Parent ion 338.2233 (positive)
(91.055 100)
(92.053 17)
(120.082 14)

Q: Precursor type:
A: [M+H]+
Q: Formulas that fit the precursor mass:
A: C21H27N3O (+1.8 ppm), C15H29F2N3O3 (-5.0 ppm), C16H27F4N3 (+5.7 ppm), C14H24FN9 (+6.4 ppm), C17H33ClFNO2 (-7.0 ppm); 17 CHNOPSFCl formulas within 10 ppm
Q: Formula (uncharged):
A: C21H27N3O
Q: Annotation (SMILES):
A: c1(CN2CCC(NC(=O)C(C)(C)c3cccnc3)CC2)ccccc1
Q: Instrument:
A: Bruker timsTOF Pro 2
Q: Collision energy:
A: 60 eV
Q: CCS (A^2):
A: 183.8
